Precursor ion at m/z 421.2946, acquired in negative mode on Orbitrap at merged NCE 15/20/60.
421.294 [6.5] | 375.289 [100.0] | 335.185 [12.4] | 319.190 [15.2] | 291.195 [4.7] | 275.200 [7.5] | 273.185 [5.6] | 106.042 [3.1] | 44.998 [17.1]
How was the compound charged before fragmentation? [M+HCOO]-
Formulas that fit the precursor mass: C22H39F3O (+2.9 ppm), C24H40O3 (-3.6 ppm), C20H44N2S2 (+4.8 ppm); 8 CHNOPSFCl formulas within 5 ppm
Which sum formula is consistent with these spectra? C24H40O3
Determine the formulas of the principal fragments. 375.289 C24H39O3-, 275.200 C18H27O2-, 273.185 C18H25O2-, 106.042 C7H6O-, 44.998 CHO2-
Degree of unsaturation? 5
Putative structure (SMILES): C1CC2C(CCC3CC(O)CCC32C)C2CCC(C(C)CCC(=O)O)C12C
Name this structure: Lithocholic acid
Which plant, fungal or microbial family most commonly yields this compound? Hominidae
